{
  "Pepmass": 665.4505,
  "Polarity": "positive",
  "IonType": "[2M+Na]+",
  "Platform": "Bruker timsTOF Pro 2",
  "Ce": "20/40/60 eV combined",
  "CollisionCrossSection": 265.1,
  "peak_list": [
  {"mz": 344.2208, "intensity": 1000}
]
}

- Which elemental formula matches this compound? C19H31NO3
